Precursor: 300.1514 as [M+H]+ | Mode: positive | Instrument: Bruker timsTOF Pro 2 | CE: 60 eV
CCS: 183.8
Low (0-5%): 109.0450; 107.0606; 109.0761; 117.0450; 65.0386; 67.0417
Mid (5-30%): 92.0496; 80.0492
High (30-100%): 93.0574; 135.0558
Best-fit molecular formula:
C17H18FN3O
SMILES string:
O=C(NCc1cccnc1)NC1CC(c2cccc(F)c2)C1
